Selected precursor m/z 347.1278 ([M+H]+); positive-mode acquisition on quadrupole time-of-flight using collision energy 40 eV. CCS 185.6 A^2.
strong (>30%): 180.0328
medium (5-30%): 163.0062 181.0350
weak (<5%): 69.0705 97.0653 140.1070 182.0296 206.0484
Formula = C17H19ClN4O2
Smiles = CC(NC(=O)C1CCCC1)C(=O)Nc1ccc2cc(Cl)cnc2n1
